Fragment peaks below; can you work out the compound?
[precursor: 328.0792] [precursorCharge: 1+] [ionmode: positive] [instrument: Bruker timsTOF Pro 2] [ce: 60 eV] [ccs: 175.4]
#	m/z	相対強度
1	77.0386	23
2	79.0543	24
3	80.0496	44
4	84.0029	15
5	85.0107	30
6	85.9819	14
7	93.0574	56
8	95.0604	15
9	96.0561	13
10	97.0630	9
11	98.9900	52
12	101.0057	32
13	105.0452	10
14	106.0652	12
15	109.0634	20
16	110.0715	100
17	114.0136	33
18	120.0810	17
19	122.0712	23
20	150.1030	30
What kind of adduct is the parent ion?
[M+H]+
Mass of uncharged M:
327.0711
Q: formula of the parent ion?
C13H18N3O3S2+
State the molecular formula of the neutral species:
C13H17N3O3S2
Structural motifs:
methoxy; aniline nitrogen; sulfonamide; thiophene; pyrazole
Deduced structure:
COc1ccsc1S(=O)(=O)Nc1cc(C2CCCC2)[nH]n1
Proper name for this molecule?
N-(5-cyclopentyl-1H-pyrazol-3-yl)-3-methoxythiophene-2-sulfonamide
